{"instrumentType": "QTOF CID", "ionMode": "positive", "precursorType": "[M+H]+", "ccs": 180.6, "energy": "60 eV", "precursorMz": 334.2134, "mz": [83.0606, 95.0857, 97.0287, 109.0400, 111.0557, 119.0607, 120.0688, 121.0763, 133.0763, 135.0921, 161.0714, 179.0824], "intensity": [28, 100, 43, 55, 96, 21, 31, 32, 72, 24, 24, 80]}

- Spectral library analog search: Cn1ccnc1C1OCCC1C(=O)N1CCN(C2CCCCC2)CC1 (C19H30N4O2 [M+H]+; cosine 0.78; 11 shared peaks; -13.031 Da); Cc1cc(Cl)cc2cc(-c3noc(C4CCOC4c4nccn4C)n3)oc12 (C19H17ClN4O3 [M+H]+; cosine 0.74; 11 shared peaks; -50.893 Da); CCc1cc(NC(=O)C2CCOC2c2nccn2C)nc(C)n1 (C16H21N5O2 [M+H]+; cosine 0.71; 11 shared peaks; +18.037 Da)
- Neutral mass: 333.2052
- Give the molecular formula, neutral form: C18H27N3O3
- 2D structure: n1(C)ccnc1C1OCCC1C(=O)N1CCOC2(CCCCC2)C1
- Identity: 4-[(2R,3R)-2-(1-methyl-1H-imidazol-2-yl)oxolane-3-carbonyl]-1-oxa-4-azaspiro[5.5]undecane
